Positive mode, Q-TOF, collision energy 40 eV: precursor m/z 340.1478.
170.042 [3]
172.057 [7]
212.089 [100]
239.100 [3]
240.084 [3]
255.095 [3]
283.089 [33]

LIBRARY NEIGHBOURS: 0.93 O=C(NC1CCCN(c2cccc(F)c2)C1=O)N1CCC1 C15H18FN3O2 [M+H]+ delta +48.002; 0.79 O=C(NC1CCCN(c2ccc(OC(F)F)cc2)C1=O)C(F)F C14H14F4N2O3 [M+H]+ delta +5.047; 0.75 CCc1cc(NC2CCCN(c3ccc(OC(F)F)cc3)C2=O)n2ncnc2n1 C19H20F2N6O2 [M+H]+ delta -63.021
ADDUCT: [M+H]+
FORMULA: C16H19F2N3O3
RDBE: 8
SMILES: O=C(NC1CCCN(c2ccc(OC(F)F)cc2)C1=O)N1CCC1
